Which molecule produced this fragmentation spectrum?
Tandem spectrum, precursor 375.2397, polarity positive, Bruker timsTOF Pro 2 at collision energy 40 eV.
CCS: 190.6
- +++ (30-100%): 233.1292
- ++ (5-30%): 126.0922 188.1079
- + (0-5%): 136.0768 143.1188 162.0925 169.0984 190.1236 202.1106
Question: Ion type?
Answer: [M+H]+
Question: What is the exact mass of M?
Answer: 374.2318
Question: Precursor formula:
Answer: C20H31N4O3+
Question: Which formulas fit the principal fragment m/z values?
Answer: 233.1292 C13H17N2O2+, 190.1236 C12H16NO+, 188.1079 C12H14NO+, 136.0768 C8H10NO+, 126.0922 C7H12NO+
Question: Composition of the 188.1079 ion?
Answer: C12H14NO+
Question: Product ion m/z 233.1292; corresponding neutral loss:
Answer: C7H14N2O
Question: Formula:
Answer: C20H30N4O3
Question: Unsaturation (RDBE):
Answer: 8
Question: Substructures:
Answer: amide, methoxy, aniline nitrogen, urea, benzene ring, piperidine, pyrrolidine
Question: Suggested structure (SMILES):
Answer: COc1ccccc1N1CCC(CNC(=O)N2CCCC(CC(N)=O)C2)C1
